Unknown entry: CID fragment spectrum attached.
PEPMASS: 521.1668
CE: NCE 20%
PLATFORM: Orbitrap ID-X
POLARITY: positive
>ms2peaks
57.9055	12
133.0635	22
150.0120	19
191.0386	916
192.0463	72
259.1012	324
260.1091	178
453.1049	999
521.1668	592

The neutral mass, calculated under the [M+H]+ assumption, is 521.1668 - 1.0073 = 520.1595 Da.
251 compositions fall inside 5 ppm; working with C27H28N4O3S2 (-1.5 ppm; RDBE 16).
Working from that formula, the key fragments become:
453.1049 C22H21N4O3S2+, loss of C5H8
259.1012 C13H15N4S+, loss of C14H14O3S
192.0463 C8H8N4S+, loss of C19H21O3S
191.0386 C8H7N4S+, loss of C19H22O3S
Substructures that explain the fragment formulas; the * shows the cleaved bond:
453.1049 *Sc1nnc(COc2ccc(-c3ccc(S(C)(=O)=O)cc3)c(C)c2)n1-c1cccnc1
259.1012 *Cc1nnc(SC2CCCC2)n1-c1cccnc1
192.0463 *Cc1nnc(S*)n1-c1cccnc1
191.0386 *Cc1nnc(S*)n1-c1cccnc1
What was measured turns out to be Cc1cc(OCc2nnc(SC3CCCC3)n2-c2cccnc2)ccc1-c1ccc(S(C)(=O)=O)cc1, i.e. C27H28N4O3S2.
